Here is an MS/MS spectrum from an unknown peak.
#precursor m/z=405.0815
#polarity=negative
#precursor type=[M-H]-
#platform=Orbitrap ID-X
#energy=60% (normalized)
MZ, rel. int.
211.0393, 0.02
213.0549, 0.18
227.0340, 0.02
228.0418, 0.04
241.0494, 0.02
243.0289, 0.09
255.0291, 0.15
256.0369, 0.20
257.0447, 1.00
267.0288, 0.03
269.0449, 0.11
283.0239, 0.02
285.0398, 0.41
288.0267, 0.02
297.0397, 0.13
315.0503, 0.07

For [M-H]- the neutral molecule weighs 405.0815 + 1.0073 = 406.0888.
Within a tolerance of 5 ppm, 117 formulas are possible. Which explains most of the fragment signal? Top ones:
C18H13F3N4O4 -0.3 ppm, 100%
C12H15FN6O9 +0.8 ppm, 100%
C11H22N2O12S -1.4 ppm, 100%
C19H18O10 -3.0 ppm, 100%
Result: C19H18O10 (-3.0 ppm, RDBE 11). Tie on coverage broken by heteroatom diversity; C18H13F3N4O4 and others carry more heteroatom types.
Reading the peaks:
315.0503 C16H11O7-, loss of C3H6O3
297.0397 C16H9O6-, loss of C3H8O4
285.0398 C15H9O6-, loss of C4H8O4
269.0449 C15H9O5-, loss of C4H8O5
257.0447 C14H9O5-, loss of C5H8O5
256.0369 C14H8O5-, loss of C5H9O5
255.0291 C14H7O5-, loss of C5H10O5
243.0289 C13H7O5-, loss of an anhydrohexose (C6H10O5)
213.0549 C13H9O3-, loss of C6H8O7
Interpreted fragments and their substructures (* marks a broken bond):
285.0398 *C(O)C(*)c1c(O)cc2oc3ccc(O)cc3c(=O)c2c1O
257.0447 *C(*)c1c(O)cc2oc3ccc(O)cc3c(=O)c2c1O
256.0369 *C(*)c1c(O)cc2oc3ccc(O)cc3c(=O)c2c1O
255.0291 *C(*)c1c(O)cc2oc3ccc(O)cc3c(=O)c2c1O
NP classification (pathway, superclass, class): Shikimates and Phenylpropanoids / Xanthones / Plant xanthones
Identified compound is Neolancerin; C19H18O10; O=c1c2cc(O)ccc2oc2cc(O)c(C3OC(CO)C(O)C(O)C3O)c(O)c12
